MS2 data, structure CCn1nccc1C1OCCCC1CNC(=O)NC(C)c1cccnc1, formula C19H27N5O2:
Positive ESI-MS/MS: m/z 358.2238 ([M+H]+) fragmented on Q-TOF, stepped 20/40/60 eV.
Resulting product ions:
81.0459 5
106.0530 3
106.0657 15
107.0606 3
109.0767 6
121.0772 4
123.0924 3
134.0484 3
135.0921 6
147.0924 3
149.0717 51
149.1081 3
163.1239 3
166.0984 4
178.0982 19
181.1344 100
193.1342 29
236.1401 4
253.1664 3
358.2245 51
